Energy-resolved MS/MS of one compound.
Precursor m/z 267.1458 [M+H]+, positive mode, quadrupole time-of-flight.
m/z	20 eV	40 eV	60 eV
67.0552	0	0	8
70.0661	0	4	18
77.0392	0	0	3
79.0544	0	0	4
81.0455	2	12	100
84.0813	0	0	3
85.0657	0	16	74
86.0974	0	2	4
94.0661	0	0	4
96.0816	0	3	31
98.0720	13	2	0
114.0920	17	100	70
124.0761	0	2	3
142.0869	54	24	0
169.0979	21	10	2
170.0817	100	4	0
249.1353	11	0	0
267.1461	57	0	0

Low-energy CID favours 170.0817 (C8H12NO3+), whereas high-energy CID favours 81.0455 (C4H5N2+).
Fragments	249.1353 C12H17N4O2+; 170.0817 C8H12NO3+; 169.0979 C8H13N2O2+; 142.0869 C7H12NO2+; 114.0920 C6H12NO+; 98.0720 C4H8N3+; 96.0816 C6H10N+; 85.0657 C5H9O+
Formula	C12H18N4O3
Smiles	O=C(CN1CCCCC(O)C1=O)NCc1ncc[nH]1
